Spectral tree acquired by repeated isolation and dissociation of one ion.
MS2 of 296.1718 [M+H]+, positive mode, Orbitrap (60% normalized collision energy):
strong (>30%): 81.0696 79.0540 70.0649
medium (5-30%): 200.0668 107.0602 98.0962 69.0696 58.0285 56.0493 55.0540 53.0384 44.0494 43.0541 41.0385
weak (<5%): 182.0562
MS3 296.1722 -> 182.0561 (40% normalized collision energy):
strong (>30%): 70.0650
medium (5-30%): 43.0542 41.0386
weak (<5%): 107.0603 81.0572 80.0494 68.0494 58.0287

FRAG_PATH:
C13H22N5O3+ -(C6H14N2)-> C7H8N3O3+
FORMULA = C13H21N5O3
SMILES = [N+](=O)([O-])c1c(C(=O)N2CC(CN)CC2C)n[nH]c1CCC
NAME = 1-[5-methyl-1-(4-nitro-5-propyl-1H-pyrazole-3-carbonyl)pyrrolidin-3-yl]methanamine
